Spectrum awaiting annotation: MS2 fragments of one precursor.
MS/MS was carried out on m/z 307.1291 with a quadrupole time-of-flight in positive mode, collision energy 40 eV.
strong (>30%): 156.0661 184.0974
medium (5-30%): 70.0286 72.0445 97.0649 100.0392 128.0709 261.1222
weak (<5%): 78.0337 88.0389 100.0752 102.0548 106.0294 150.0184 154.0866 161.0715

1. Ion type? [M+H]+
2. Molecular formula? C15H18N2O5
3. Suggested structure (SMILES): c1cc(C(=O)N2CCOC3(CCOCC3)C2)cnc1C(=O)O
